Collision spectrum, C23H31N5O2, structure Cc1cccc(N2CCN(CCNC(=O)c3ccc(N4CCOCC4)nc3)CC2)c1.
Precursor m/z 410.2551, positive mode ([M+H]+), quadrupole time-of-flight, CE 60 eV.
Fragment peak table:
strong (>30%): 191.082 [C10H11N2O2+]
medium (5-30%): 86.060 [C4H8NO+] 136.076 234.124 [C12H16N3O2+]
weak (<5%): 78.034 [C5H4N+] 92.050 [C6H6N+] 119.060 [C7H7N2+]
Collision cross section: 216.8
